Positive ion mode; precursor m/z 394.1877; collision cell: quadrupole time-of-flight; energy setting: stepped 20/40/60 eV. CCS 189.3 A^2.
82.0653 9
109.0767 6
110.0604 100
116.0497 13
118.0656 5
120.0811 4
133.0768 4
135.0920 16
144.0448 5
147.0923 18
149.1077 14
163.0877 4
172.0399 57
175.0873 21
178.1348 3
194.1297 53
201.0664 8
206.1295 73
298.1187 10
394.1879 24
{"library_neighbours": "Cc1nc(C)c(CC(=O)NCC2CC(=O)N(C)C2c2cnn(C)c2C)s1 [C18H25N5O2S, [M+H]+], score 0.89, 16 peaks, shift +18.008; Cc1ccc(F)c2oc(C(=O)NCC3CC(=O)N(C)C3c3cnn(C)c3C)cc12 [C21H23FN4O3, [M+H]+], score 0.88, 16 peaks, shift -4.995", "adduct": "[M+H]+", "candidate_formulas": "C21H23N5O3 (+0.8 ppm), C16H24ClN9O (+3.0 ppm), C16H29F2N5S2 (-7.2 ppm), C15H27F4NO6 (+7.6 ppm), C22H21F2N5 (+10.0 ppm); 81 CHNOPSFCl formulas within 10 ppm", "formula": "C21H23N5O3", "fragments": "206.1295 C11H16N3O+, 194.1297 C10H16N3O+, 175.0873 C10H11N2O+, 172.0399 C10H6NO2+, 149.1077 C9H13N2+, 147.0923 C9H11N2+, 135.0920 C8H11N2+, 110.0604 C6H8NO+", "smiles": "Cc1c(C2C(CNC(=O)c3cccc4ccc(O)nc34)CC(=O)N2C)cnn1C"}
